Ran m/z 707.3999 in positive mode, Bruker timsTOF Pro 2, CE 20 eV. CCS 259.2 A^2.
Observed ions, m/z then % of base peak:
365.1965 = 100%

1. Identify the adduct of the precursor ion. [2M+Na]+
2. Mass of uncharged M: 342.2056
3. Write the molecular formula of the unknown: C19H26N4O2
